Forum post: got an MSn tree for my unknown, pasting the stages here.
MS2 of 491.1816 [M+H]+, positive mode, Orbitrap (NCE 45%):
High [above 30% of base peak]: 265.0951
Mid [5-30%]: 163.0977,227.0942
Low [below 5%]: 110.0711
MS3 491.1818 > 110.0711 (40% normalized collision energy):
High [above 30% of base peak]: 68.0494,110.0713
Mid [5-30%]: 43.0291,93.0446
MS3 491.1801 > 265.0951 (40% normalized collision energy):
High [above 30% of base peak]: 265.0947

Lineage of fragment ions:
C23H23F4N6O2+ -(C9H11FN4O2)-> C14H12F3N2+
Formula	C23H22F4N6O2
Class	Organoheterocyclic compounds > Pyridines and derivatives > Bipyridines and oligopyridines
Smiles	Cc1cc(C(C)Nc2nccc(N3C(=O)OCC3C(C)F)n2)ncc1-c1ccnc(C(F)(F)F)c1
